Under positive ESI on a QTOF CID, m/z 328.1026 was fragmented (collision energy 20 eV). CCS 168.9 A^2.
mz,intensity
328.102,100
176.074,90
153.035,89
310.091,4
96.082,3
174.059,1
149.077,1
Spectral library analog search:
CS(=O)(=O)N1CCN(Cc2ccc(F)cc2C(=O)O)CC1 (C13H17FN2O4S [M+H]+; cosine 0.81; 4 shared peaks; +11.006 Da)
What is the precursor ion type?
[M+H]+
Q: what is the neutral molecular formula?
C15H18FNO4S
Note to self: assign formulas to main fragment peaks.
310.091 C15H17FNO3S+; 176.074 C7H14NO2S+; 153.035 C8H6FO2+
Elucidated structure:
C=CCN(Cc1ccc(F)cc1C(=O)O)C1CCS(=O)(=O)C1
Common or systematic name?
2-{[(1,1-dioxo-1lambda6-thiolan-3-yl)(prop-2-en-1-yl)amino]methyl}-5-fluorobenzoic acid
